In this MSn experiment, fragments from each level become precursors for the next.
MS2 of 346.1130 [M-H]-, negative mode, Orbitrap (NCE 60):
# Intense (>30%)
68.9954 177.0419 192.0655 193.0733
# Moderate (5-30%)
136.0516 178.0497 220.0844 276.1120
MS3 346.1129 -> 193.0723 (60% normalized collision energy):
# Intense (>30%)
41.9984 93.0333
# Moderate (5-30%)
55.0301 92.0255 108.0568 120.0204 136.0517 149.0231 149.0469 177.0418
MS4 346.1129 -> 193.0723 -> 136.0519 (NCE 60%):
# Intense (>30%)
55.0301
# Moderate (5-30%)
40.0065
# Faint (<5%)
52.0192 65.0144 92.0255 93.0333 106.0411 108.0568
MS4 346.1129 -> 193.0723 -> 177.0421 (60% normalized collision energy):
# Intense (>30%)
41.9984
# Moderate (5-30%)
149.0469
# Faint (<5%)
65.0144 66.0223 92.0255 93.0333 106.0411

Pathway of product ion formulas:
C13H15F3N5O3- -(C5H6F3NO)-> C8H9N4O2- -(CH4)-> C7H5N4O2-
FORMULA: C13H16F3N5O3
SMILES: Cn1c(=O)c2[nH]c(CN3CCC(O)(C(F)(F)F)C3)nc2n(C)c1=O
